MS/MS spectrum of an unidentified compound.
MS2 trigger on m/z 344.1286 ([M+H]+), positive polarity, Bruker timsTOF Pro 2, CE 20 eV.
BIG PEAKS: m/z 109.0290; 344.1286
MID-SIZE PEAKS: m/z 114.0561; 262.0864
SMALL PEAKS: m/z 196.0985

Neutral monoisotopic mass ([M+H]+): 344.1286 - 1.0073 = 343.1213 Da
formula_candidates=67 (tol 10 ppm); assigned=C14H21N3O5S; error=+3.3 ppm; rdbe=6
Identify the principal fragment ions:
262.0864 C9H16N3O4S+, loss of C5H6O
109.0290 C6H5O2+, loss of C8H17N3O3S
Candidate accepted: Cc1ccoc1C(=O)N1CCN(S(=O)(=O)N2CCOCC2)CC1, C14H21N3O5S.
